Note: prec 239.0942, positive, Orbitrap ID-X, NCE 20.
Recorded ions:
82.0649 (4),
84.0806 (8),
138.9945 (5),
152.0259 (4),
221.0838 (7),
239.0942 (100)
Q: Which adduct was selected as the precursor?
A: [M+H]+
Q: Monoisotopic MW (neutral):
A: 238.0873
Q: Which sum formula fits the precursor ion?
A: C12H16ClN2O+
Q: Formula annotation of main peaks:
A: 221.0838 C12H14ClN2+; 152.0259 C8H7ClN+; 138.9945 C7H4ClO+; 84.0806 C5H10N+; 82.0649 C5H8N+
Q: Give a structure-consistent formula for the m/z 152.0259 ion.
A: C8H7ClN+
Q: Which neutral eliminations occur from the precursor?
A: H2O (water) to 221.0838
Q: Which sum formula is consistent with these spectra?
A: C12H15ClN2O
Q: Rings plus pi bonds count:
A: 6
Q: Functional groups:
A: amide, secondary amine, benzene ring, pyrrolidine, aryl chloride
Q: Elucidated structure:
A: O=C(NCC1CCNC1)c1cccc(Cl)c1
